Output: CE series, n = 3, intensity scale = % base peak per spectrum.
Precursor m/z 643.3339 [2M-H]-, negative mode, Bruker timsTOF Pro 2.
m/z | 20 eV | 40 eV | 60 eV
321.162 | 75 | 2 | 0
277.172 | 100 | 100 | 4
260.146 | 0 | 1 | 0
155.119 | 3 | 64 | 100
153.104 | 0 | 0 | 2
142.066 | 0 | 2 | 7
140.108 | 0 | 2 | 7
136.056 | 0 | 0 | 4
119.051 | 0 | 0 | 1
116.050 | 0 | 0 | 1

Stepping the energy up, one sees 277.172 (C16H22FN2O-) lose its lead to 155.119 (C8H15N2O-).
fragments: 321.162 C17H22FN2O3-, 277.172 C16H22FN2O-, 155.119 C8H15N2O-
formula: C17H23FN2O3
smiles: CCC(CC)(C(=O)O)C(=O)N1CC(N)C(c2ccccc2F)C1
